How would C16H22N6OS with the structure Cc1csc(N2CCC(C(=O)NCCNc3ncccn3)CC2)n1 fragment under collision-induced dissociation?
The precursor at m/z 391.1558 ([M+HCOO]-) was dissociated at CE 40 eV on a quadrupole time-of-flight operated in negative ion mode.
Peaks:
strong (>30%): 94.040 [C4H4N3-] 113.018 [C4H5N2S-] 345.151 [C16H21N6OS-]
medium (5-30%): 112.011 [C4H4N2S-] 137.083 [C6H9N4-] 163.063 [C7H7N4O-] 181.076
weak (<5%): 181.083 181.097 207.060 [C10H11N2OS-]
